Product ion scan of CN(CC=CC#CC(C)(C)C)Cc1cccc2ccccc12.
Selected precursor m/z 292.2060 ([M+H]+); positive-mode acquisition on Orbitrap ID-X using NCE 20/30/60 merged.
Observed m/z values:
mass=44.049, height=24 "C2H6N+"; mass=79.054, height=24 "C6H7+"; mass=91.054, height=48 "C7H7+"; mass=93.070, height=122 "C7H9+"; mass=105.070, height=24 "C8H9+"; mass=115.054, height=39 "C9H7+"; mass=141.070, height=999 "C11H9+"; mass=170.097, height=24 "C12H12N+"; mass=292.207, height=81 "C21H26N+"
